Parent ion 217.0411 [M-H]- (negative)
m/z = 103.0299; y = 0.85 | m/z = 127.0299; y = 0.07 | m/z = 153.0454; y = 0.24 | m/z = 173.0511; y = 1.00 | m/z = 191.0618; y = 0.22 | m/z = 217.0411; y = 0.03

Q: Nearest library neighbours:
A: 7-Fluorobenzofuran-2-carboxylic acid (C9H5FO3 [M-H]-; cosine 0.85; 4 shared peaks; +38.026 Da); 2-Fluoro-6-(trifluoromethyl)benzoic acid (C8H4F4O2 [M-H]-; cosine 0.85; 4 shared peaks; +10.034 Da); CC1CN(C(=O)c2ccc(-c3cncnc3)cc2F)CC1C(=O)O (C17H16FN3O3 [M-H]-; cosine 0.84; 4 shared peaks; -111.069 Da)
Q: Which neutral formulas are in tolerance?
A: C8H11ClF4 (-0.8 ppm), C11H7FN2O2 (-3.6 ppm), C6H10N4O3S (+4.7 ppm); 5 CHNOPSFCl formulas within 5 ppm
Q: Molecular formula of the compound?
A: C11H7FN2O2
Q: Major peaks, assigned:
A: 173.0511 C10H6FN2-, 153.0454 C10H5N2-
Q: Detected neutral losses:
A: CO2 (carbon dioxide) to 173.0511
Q: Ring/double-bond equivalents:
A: 9
Q: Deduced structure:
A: O=C(O)c1ccc(-c2cncnc2)cc1F
Q: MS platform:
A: Orbitrap ID-X
Q: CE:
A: NCE 15/20/60 merged
